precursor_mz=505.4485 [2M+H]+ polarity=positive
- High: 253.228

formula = C15H28N2O
precursor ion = C30H57N4O2+
fragments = 253.228 C15H29N2O+
instrument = Bruker timsTOF Pro 2
collision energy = 40 eV
ccs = 248.7
